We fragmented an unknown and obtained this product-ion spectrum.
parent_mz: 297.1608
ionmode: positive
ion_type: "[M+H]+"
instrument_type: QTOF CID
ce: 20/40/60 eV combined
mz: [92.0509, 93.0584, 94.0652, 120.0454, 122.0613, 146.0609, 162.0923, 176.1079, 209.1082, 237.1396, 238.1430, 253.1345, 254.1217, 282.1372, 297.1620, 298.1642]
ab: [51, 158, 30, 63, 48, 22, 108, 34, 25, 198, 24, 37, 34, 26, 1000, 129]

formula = C18H20N2O2
smiles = COc1ccc(C)c2c1N(C(=O)c1ccc(C)nc1)CCC2
name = 8-methoxy-5-methyl-1-(6-methylpyridine-3-carbonyl)-1,2,3,4-tetrahydroquinoline
